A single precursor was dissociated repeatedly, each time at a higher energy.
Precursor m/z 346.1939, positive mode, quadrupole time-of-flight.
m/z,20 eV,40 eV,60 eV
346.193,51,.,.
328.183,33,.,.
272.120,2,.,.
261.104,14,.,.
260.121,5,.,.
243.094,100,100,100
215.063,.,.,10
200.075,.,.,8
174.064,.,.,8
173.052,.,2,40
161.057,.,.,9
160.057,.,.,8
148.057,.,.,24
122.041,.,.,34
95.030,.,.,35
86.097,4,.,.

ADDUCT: [M+H]+
FRAGMENTS: 328.183 C19H23FN3O+, 243.094 C14H12FN2O+, 173.052 C10H6FN2+, 95.030 C6H4F+
FORMULA: C19H24FN3O2
SMILES: CCCC(O)CNC(=O)c1nn(-c2ccc(F)cc2)c2c1CCCC2
